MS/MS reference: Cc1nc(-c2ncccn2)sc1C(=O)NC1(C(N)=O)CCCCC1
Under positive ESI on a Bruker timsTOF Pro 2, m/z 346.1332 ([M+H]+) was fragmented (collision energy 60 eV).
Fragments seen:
large [>30%]: 178.044 / 176.029 / 106.040 / 204.023 / 123.002
medium [5-30%]: 70.996 / 98.097 / 134.072 / 98.991 / 137.018 / 79.030 / 221.049 / 81.071 / 136.010
small [<5%]: 73.011 / 143.049 / 301.112 / 118.053 / 151.033 / 79.055
Collision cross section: 182.5
